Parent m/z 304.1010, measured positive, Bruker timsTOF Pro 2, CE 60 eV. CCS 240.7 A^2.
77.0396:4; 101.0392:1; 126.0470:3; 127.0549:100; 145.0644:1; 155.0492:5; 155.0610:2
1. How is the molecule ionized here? [M+H]+
2. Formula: C16H17NO3S
3. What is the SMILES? CS(=O)(=O)C1CCN(C(=O)c2ccc3ccccc3c2)C1
